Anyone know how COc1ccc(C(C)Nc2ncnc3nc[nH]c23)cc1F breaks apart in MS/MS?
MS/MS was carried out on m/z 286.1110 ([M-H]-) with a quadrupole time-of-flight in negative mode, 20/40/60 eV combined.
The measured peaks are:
106.0289 10
117.0206 7 C5HN4-
132.0320 39 C5H2N5-
133.0394 100
144.0317 5 C6H2N5-
256.0643 9 C12H7FN5O-
286.1109 91 C14H13FN5O-
